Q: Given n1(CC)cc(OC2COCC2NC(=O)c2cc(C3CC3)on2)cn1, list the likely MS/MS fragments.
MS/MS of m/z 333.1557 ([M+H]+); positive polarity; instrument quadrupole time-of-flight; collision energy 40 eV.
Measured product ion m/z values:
   Product m/z         I(rel)
       80.0499             11
       97.0403             22
      107.0610             11
      113.0714             27
      125.0715             47
      135.0557             24
      136.0396            100
      151.0871             12
      153.0666             12
      153.1031             14
      181.0973             39
      205.0973             11
CCS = 179.4
